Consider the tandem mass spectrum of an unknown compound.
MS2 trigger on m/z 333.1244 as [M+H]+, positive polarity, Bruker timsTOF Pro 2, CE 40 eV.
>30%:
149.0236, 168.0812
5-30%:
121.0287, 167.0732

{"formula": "C20H16N2O3", "smiles": "O=C(NC(c1ccccc1)c1ccccn1)c1ccc2c(c1)OCO2"}
